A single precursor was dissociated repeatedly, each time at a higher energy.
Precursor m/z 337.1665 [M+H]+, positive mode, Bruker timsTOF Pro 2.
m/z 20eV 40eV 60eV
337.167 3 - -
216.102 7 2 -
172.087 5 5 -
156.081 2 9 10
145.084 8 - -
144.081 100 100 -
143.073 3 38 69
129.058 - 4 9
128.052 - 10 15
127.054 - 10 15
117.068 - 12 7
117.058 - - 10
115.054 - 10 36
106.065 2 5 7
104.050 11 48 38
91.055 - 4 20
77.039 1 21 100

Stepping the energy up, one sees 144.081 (C10H10N+) lose its lead to 77.039 (C6H5+).
fragments: 156.081 C11H10N+; 144.081 C10H10N+; 143.073 C10H9N+; 117.058 C8H7N+; 115.054 C9H7+; 104.050 C7H6N+; 91.055 C7H7+; 77.039 C6H5+
formula: C19H20N4O2
smiles: COC(=O)Cc1cccc(NC(C)c2cn(-c3ccccc3)nn2)c1
